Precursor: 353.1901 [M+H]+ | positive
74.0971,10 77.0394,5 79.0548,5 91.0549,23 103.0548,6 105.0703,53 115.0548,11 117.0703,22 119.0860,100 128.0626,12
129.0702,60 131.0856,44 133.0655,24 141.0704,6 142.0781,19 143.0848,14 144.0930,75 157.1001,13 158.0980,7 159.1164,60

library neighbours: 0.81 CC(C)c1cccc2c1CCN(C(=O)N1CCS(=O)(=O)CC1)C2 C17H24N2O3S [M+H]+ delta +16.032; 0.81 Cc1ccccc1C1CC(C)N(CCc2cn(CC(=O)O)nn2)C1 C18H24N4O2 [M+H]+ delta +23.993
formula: C18H28N2O3S
fragments: 159.1164 C12H15+; 144.0930 C11H12+; 131.0856 C10H11+; 129.0702 C10H9+; 119.0860 C9H11+; 117.0703 C9H9+; 105.0703 C8H9+; 91.0549 C7H7+
diagnostic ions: 91.0549 = benzyl/tropylium
groups: amide, sulfonamide, benzene ring, pyrrolidine
smiles: CCN(CC)S(=O)(=O)CC(=O)N1CCC(c2ccc(C)cc2C)C1
name: 2-[3-(2,4-dimethylphenyl)pyrrolidin-1-yl]-N,N-diethyl-2-oxoethane-1-sulfonamide
instrument: Bruker timsTOF Pro 2
collision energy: 60 eV
ccs: 189.2
